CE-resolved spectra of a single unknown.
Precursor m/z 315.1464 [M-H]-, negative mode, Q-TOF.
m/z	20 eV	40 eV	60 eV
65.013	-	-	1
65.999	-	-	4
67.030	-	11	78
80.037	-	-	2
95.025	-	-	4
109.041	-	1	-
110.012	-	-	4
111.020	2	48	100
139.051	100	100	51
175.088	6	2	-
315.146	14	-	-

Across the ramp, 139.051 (C6H7N2O2-) is the base peak at the low end and 111.020 (C4H3N2O2-) at the high end.
Question: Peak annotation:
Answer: 139.051 C6H7N2O2-; 111.020 C4H3N2O2-; 67.030 C3H3N2-
Question: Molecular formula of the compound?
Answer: C16H20N4O3
Question: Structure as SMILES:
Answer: CCOC(=O)c1cnn(C2CCCN(C(=O)c3ccc[nH]3)C2)c1
